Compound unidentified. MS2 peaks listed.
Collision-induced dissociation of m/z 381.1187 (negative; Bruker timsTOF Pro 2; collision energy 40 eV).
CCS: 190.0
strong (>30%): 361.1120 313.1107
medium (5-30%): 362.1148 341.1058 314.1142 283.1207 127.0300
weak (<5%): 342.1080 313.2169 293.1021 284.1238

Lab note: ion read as [M-H]-, so M = 381.1187 + 1.0073 = 382.1260 Da.
Of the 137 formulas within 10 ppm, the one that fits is C17H17F3N4O3 (+1.8 ppm, RDBE 10).
Product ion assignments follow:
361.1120 C17H15F2N4O3-, loss of hydrogen fluoride (FH)
341.1058 C17H14FN4O3-, loss of F2H2
313.1107 C16H14FN4O2-, loss of CH2F2O
127.0300 C8H3N2-, loss of C9H13F3N2O3
Structure: O=C(c1ccc2c(c1)[nH]c(=O)n2CC(F)(F)F)N1CCN2C(=O)CCC2C1 (C17H17F3N4O3).
